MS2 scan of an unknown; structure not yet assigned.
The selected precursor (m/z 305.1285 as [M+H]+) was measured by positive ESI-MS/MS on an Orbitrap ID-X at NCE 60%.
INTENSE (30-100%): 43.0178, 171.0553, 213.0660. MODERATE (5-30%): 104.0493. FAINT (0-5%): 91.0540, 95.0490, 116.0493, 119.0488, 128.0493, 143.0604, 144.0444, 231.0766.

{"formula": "C19H16N2O2", "smiles": "CC(=O)c1nn(-c2ccccc2)cc1C(=O)c1ccc(C)cc1"}
